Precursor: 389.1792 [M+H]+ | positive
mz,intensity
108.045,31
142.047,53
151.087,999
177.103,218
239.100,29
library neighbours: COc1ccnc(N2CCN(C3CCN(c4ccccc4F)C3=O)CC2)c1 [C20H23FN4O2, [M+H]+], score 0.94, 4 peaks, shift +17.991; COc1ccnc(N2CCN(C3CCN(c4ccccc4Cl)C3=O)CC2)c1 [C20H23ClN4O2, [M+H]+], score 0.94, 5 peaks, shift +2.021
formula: C20H22F2N4O2
groups: lactam, methoxy, tertiary amine, benzene ring, pyridine, piperazine, aryl fluoride
smiles: c1(OC)ccnc(N2CCN(C3CCN(c4c(F)cccc4F)C3=O)CC2)c1
instrument: Bruker timsTOF Pro 2
collision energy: 40 eV
ccs: 188.2
